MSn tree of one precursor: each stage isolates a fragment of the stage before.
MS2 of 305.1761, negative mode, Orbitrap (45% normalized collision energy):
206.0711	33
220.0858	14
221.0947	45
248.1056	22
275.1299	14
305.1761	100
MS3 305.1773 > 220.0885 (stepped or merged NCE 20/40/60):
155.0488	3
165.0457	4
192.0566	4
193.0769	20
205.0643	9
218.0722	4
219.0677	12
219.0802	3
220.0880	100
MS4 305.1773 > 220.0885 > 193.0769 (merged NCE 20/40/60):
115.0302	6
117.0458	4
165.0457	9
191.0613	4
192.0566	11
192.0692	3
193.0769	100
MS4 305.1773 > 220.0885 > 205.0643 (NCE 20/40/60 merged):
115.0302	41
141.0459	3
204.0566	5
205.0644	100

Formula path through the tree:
C19H21N4- -(C5H11N)-> C14H10N3- -(CHN)-> C13H9N2-
C19H21N4- -(C5H11N)-> C14H10N3- -(CH3)-> C13H7N3-
1. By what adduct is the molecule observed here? [M-H]-
2. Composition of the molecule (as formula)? C19H22N4
3. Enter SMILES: CCCc1cc(NC(C)CC)n2c(nc3ccccc32)c1C#N
